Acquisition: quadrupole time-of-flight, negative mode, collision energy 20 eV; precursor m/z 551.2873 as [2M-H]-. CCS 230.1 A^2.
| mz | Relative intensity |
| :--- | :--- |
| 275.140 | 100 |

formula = C15H20N2O3
fragments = 275.140 C15H19N2O3-
